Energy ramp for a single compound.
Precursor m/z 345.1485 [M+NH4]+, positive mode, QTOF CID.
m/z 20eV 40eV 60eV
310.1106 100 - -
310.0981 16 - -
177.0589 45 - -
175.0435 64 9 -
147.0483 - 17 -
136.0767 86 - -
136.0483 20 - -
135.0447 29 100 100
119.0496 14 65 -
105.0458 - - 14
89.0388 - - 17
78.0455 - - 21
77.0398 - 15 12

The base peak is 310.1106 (C15H20NO4S+) when the collision energy is low and 135.0447 (C8H7O2+) when it is high.
fragments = 310.1106 C15H20NO4S+, 177.0589 C7H13O3S+, 175.0435 C7H11O3S+, 147.0483 C6H11O2S+, 136.0767 C8H10NO+, 135.0447 C8H7O2+, 119.0496 C8H7O+, 89.0388 C7H5+
formula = C15H21NO5S
smiles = O=C(O)c1cccc(CNS(=O)(=O)CCC2CCOCC2)c1
